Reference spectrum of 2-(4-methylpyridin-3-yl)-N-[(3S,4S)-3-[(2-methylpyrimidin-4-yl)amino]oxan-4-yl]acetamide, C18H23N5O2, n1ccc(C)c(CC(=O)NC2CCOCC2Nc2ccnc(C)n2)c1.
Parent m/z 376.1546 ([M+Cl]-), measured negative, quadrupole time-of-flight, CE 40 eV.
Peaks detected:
mz | 106.0660 | 207.1247 | 233.1053 | 340.1780
Abund | 27 | 100 | 53 | 6
label | C7H8N- | C10H15N4O- | - | C18H22N5O2-
